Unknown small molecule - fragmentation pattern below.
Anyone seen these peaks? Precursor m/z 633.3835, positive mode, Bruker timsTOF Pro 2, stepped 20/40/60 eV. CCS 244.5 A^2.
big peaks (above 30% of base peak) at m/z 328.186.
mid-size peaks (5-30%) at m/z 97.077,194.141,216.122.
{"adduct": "[2M+Na]+", "formula": "C14H23N7O", "smiles": "CCCn1nnnc1CN1CCCC1c1noc(C(C)C)n1", "name": "5-({2-[5-(propan-2-yl)-1,2,4-oxadiazol-3-yl]pyrrolidin-1-yl}methyl)-1-propyl-1H-1,2,3,4-tetrazole"}
